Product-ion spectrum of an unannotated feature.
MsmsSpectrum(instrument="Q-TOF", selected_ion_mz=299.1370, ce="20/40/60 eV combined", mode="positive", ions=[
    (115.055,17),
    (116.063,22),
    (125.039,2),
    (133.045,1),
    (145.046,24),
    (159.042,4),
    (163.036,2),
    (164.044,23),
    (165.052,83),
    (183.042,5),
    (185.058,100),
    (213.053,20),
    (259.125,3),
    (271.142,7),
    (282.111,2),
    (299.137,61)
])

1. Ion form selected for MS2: [M+H]+
2. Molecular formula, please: C15H17F3N2O
3. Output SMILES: NC1CCN(C(=O)C2(c3cccc(C(F)(F)F)c3)CC2)C1
